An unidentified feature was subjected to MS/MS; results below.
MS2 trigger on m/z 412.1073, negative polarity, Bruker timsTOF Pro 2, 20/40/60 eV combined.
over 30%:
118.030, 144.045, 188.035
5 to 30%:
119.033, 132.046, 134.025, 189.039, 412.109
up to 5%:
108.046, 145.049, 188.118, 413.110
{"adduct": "[M-H]-", "formula": "C21H20ClN3O4", "smiles": "O=C1Nc2ccccc2OC1CC(=O)N1CCN(C(=O)c2cccc(Cl)c2)CC1"}
